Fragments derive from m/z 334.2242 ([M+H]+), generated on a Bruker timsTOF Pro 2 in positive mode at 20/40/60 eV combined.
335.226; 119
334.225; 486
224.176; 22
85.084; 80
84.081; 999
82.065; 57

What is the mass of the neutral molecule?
333.2165
Determine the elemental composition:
C17H27N5O2
State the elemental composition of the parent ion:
C17H28N5O2+
Identify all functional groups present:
amide; tertiary amine; piperazine; pyrrolidine; pyrimidine
Q: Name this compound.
6-methyl-2-{1-[4-(1-methylpyrrolidine-2-carbonyl)piperazin-1-yl]ethyl}pyrimidin-4-ol
Putative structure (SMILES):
N1(C)CCCC1C(=O)N1CCN(C(C)c2nc(C)cc(O)n2)CC1
